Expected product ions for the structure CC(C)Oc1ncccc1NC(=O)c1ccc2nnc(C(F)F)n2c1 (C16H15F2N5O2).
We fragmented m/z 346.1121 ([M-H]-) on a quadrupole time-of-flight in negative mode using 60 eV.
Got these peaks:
+++, over 30%: 148.0317 | ++, 5 to 30%: 74.0042	76.0195	100.0187	118.0410	135.0205	168.0381
